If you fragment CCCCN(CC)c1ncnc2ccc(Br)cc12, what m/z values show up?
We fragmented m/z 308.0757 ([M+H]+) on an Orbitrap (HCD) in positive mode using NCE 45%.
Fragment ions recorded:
large (> 30 %): 223.9819; 252.0132. medium (5–30 %): 166.0231; 207.0499; 308.0763. small (≤ 5 %): 208.9711; 249.9981; 280.0450.
